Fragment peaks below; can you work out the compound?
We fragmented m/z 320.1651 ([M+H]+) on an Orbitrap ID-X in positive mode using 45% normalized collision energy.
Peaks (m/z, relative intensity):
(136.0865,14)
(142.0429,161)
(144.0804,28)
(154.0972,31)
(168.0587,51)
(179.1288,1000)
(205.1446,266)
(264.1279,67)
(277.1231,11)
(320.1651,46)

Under [M+H]+, neutral M equals 320.1651 - 1.0073 = 319.1578 Da.
16 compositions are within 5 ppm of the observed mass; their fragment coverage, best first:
C14H21N7S -0.3 ppm, 98%
C12H23FN5O2P +1.5 ppm, 98%
C11H22FN7OS -3.9 ppm, 98%
C8H20F3N7O3 -0.5 ppm, 97%
Rather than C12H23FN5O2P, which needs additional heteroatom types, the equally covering C14H21N7S is selected (-0.3 ppm, RDBE 8).
The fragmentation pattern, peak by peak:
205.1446 C11H17N4+, loss of C3H5N3S
179.1288 C9H15N4+, loss of C5H7N3S
168.0587 C7H10N3S+, loss of C7H12N4
142.0429 C5H8N3S+, loss of C9H14N4
Identified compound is N,N,6-Trimethyl-2-[4-(5-methyl-1,3,4-thiadiazol-2-yl)piperazin-1-yl]pyrimidin-4-amine; C14H21N7S; Cc1cc(N(C)C)nc(N2CCN(c3nnc(C)s3)CC2)n1
